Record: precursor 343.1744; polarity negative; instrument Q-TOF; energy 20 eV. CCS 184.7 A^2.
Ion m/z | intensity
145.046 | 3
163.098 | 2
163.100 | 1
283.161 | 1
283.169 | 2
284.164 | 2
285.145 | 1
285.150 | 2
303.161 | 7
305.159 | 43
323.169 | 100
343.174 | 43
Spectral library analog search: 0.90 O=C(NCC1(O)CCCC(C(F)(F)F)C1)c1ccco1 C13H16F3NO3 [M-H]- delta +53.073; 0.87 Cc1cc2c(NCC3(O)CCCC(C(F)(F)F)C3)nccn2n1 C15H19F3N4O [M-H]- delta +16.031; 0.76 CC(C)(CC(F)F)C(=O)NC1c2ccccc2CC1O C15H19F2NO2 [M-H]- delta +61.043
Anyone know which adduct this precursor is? [M-H]-
Which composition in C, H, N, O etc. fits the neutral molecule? C16H23F3N4O
Proposed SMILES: OC1(CNc2cc(N3CCCC3)ncn2)CCCC(C(F)(F)F)C1
